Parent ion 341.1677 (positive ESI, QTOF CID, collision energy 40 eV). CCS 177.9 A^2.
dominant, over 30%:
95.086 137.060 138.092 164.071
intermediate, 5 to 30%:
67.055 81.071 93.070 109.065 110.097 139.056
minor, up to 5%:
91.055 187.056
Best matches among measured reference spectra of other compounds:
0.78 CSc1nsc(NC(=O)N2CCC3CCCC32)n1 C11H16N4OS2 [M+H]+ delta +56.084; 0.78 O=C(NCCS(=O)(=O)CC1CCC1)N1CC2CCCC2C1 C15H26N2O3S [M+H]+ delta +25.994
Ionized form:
[M+H]+
Which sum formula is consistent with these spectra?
C17H22F2N2O3
Which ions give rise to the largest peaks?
138.092 C8H12NO+; 137.060 C8H9O2+; 95.086 C7H11+
Diagnostic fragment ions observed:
91.055 = benzyl/tropylium
Deduced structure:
C1CCC2C1CCN2C(=O)NCc1cc(OC)ccc1OC(F)F
